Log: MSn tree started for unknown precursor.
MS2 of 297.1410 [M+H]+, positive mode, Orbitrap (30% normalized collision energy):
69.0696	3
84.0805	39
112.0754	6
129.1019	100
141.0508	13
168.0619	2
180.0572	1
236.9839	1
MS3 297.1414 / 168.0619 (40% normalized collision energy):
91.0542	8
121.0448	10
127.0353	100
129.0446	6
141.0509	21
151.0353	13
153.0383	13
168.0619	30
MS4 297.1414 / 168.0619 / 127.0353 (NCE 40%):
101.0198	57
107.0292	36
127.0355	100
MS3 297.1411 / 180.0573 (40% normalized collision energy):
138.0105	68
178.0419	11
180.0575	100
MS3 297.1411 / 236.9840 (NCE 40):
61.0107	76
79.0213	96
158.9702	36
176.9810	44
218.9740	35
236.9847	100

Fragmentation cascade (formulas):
C15H19F2N2O2+, minus C6H11NO2 gives C9H8F2N+, minus C2H3N gives C7H5F2+
Question: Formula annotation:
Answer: C15H18F2N2O2
Question: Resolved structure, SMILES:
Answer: c1(CCC(=O)NC2CCCCNC2=O)cccc(F)c1F
